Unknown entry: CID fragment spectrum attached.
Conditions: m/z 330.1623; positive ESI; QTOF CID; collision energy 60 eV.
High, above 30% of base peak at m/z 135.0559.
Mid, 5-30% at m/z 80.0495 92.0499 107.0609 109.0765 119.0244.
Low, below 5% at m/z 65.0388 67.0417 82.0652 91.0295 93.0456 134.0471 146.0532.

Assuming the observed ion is [M+H]+, M is 330.1623 - 1.0073 = 329.1550 Da.
At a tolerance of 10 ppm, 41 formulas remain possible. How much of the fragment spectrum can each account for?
C15H21F2N3O3 -0.2 ppm, 100%
C10H19N9O4 -3.0 ppm, 100%
C18H20FN3O2 +3.2 ppm, 100%
C13H18F3N7 -7.8 ppm, 100%
No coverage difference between C18H20FN3O2 and C10H19N9O4 was observed; formula = C18H20FN3O2 (+3.2 ppm, RDBE 10).
Taking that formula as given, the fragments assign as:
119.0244 C6H3N2O+, loss of C12H18FNO
109.0765 C6H9N2+, loss of C12H12FNO2
107.0609 C6H7N2+, loss of C12H14FNO2
92.0499 C6H6N+, loss of C12H15FN2O2
80.0495 C5H6N+, loss of C13H15FN2O2
Spectrum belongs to 3-{[(2R,3S)-2-(4-fluorophenyl)oxolan-3-yl]methyl}-1-(6-methylpyridin-3-yl)urea (C18H20FN3O2); structure given as Cc1ccc(NC(=O)NCC2CCOC2c2ccc(F)cc2)cn1.
